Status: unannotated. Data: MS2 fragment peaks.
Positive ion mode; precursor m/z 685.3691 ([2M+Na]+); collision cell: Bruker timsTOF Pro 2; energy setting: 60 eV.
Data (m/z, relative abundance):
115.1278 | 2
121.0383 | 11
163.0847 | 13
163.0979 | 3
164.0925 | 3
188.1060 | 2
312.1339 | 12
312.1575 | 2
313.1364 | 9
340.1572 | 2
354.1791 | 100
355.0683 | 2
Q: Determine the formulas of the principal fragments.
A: 354.1791 C18H25N3NaO3+; 163.0847 C7H12N2NaO+; 121.0383 C4H6N2NaO+
Q: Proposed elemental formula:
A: C18H25N3O3
Q: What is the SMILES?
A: COc1ccc(C)cc1C(C)NC(=O)NCc1cc(C(C)C)no1
